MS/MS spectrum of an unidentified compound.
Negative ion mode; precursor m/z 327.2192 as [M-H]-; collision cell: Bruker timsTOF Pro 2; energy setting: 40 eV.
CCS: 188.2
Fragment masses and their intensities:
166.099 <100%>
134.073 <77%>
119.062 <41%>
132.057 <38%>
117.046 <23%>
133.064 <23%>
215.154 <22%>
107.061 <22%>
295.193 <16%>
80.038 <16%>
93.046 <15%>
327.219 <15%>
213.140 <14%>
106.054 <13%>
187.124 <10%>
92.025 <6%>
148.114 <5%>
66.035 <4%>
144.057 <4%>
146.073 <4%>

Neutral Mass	328.2263
Precursor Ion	C19H27N4O-
Fragments	295.193 C18H23N4-, 215.154 C14H19N2-, 166.099 C8H12N3O-, 134.073 C7H8N3-, 132.057 C7H6N3-, 119.062 C7H7N2-, 117.046 C7H5N2-, 107.061 C6H7N2-
Neutral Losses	CH4O (methanol) to 295.193
Formula	C19H28N4O
Rdbe	8
Groups	methoxy, tertiary amine, pyridine, pyrrolidine, imidazole
Smiles	CCc1nc(C(C)C)ccc1CN1CC(OC)CC1c1ncc[nH]1
Name	2-ethyl-3-{[(4R)-2-(1H-imidazol-2-yl)-4-methoxypyrrolidin-1-yl]methyl}-6-(propan-2-yl)pyridine
